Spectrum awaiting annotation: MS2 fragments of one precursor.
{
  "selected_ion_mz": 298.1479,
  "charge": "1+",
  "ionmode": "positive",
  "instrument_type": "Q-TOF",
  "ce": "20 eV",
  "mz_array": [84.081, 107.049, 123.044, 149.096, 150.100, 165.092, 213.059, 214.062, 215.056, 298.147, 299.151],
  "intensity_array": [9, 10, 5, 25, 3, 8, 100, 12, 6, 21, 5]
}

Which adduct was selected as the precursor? [M+H]+
What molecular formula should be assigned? C15H23NO3S
What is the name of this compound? 1-(4-methyl-2-propoxybenzenesulfonyl)piperidine
Give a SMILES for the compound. CCCOc1cc(C)ccc1S(=O)(=O)N1CCCCC1
